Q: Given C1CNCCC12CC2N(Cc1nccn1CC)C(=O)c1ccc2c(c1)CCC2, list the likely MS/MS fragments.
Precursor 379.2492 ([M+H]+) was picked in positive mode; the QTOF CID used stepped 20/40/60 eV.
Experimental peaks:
{"peak_list": {"81.0458": 5,"91.0552": 4,"109.0769": 33,"115.0551": 11,"117.0707": 19,"145.0658": 77,"270.1610": 3,"283.1814": 8,"379.2500": 100}}
